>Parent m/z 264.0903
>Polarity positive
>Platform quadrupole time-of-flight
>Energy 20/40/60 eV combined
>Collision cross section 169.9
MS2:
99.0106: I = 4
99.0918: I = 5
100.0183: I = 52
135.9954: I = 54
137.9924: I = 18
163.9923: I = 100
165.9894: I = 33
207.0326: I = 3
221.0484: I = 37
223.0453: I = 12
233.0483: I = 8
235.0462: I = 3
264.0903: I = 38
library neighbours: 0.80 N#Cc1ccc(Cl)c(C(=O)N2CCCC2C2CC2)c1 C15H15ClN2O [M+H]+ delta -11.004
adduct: [M+H]+
formula: C13H14ClN3O
fragments: 221.0484 C11H10ClN2O+; 135.9954 C7H3ClN+; 100.0183 C7H2N+
groups: amide, tertiary amine, nitrile, benzene ring, piperazine, aryl chloride
name: 2-chloro-5-(4-methylpiperazine-1-carbonyl)benzonitrile
smiles: CN1CCN(C(=O)c2ccc(Cl)c(C#N)c2)CC1
